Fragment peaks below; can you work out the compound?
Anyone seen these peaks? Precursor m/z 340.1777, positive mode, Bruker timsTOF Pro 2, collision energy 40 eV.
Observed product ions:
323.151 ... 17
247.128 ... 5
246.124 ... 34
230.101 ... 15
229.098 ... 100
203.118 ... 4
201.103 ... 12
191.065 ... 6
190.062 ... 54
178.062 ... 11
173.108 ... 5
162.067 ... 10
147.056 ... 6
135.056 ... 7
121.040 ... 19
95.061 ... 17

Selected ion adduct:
[M+H]+
What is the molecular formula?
C18H21N5O2
Report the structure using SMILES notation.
Cc1ccc(C(=O)Nc2cc(C(N)=O)ccc2N2CCCCC2)nn1
